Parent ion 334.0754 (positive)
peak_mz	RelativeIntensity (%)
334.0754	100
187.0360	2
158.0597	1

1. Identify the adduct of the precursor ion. [M+H]+
2. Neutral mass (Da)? 333.0684
3. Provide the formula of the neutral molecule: C17H11N5OS
4. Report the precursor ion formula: C17H12N5OS+
5. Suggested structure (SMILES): n1nc2sc(-c3cccnc3)nn2c1-c1oc2ccccc2c1C
6. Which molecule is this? 3-(3-methyl-1-benzofuran-2-yl)-6-(pyridin-3-yl)[1,2,4]triazolo[3,4-b][1,3,4]thiadiazole
7. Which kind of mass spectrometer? Orbitrap ID-X
8. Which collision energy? NCE 15%
